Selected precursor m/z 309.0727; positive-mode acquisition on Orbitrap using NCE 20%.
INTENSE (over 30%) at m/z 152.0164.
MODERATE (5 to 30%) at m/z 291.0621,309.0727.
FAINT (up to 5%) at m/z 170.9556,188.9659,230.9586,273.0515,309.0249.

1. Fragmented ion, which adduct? [M+H]+
2. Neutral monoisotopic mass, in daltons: 308.0653
3. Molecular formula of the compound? C14H16N2O2S2
4. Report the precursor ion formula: C14H17N2O2S2+
5. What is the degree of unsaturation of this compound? 8
6. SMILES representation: CSc1ncccc1C(=O)NCC(C)(O)c1cccs1
